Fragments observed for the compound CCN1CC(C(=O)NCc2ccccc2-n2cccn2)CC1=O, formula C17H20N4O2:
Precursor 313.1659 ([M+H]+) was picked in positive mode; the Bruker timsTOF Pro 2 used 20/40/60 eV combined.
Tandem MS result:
mz,intensity,formula
77.0390,4,C6H5+
84.0449,2,C4H6NO+
103.0548,10,
115.1233,2,C6H15N2+
117.0579,17,C8H7N+
128.0554,3,
130.0657,54,C9H8N+
156.0686,5,C10H8N2+
157.0767,100,C10H9N2+
256.1085,23,C14H14N3O2+
313.1664,29,C17H21N4O2+
